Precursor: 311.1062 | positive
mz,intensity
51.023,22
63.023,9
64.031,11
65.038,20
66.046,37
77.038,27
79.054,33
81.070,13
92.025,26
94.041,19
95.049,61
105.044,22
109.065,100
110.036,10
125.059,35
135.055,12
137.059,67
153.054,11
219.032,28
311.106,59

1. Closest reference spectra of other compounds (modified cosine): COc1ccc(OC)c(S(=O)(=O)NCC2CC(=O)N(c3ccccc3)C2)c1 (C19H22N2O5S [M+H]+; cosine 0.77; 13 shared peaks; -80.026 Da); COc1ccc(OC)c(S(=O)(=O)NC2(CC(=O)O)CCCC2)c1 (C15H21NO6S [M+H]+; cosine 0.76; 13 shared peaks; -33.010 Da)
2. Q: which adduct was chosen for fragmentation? [M+H]+
3. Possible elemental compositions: C14H18N2O4S (+0.6 ppm), C9H16ClF5N4 (+1.8 ppm), C13H20ClFO5 (+1.9 ppm), C6H18Cl2F2N8 (-3.3 ppm), C8H19N6O3PS (+4.0 ppm); 29 CHNOPSFCl formulas within 5 ppm
4. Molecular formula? C14H18N2O4S
5. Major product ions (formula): 137.059 C8H9O2+; 125.059 C7H9O2+; 109.065 C7H9O+; 95.049 C6H7O+; 94.041 C6H6O+; 92.025 C6H4O+; 79.054 C6H7+; 77.038 C6H5+
6. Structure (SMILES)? CCCc1nccn1S(=O)(=O)c1cc(OC)ccc1OC
7. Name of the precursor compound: 1-(2,5-Dimethoxy-benzenesulfonyl)-2-propyl-1H-imidazole
8. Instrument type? Orbitrap ID-X, MSn scans merged into one pseudo-MS2
9. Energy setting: merged NCE 20/30/40/60
